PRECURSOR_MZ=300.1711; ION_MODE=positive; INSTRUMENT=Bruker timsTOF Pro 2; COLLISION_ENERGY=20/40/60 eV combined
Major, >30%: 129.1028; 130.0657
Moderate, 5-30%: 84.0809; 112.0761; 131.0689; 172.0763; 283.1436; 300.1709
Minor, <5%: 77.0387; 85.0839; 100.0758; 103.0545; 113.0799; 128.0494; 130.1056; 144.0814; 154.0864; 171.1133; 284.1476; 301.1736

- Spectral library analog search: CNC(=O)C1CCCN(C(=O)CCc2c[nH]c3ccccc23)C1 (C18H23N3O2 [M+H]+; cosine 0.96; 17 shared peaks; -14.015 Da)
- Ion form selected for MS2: [M+H]+
- Which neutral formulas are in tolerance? C17H21N3O2 (+1.5 ppm), C12H24F3N3S (-1.6 ppm), C12H27FNO4P (-7.9 ppm), C11H26ClN3O4 (+8.8 ppm); 23 CHNOPSFCl formulas within 10 ppm
- From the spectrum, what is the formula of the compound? C17H21N3O2
- Substructure-indicative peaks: 130.0657 = indolylmethyl (quinolinium); 84.0809 = tetrahydropyridinium (piperidine type); 77.0387 = phenyl
- Name: 1-[3-(1H-indol-3-yl)propanoyl]piperidine-3-carboxamide
- Connectivity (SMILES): c1ccc2c(CCC(=O)N3CCCC(C(N)=O)C3)c[nH]c2c1
